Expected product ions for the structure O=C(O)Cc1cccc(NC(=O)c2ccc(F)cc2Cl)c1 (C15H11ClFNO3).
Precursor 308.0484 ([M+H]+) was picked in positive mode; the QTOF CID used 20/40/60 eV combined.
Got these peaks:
# <5%
77.039	104.050	108.984	183.061	184.069	198.073	199.080	226.066	227.074
# 5-30%
128.991
# >30%
132.045	156.987	262.044
Collision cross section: 163.8
